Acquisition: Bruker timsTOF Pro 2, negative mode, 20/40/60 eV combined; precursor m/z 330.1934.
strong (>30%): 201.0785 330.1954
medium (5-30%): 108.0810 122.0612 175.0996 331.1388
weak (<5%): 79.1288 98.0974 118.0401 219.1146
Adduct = [M-H]-
Neutral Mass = 331.2008
Formula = C17H25N5O2
Smiles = CCC1(C)CN(C(=O)NCCCc2nnc3ccccn23)CCO1
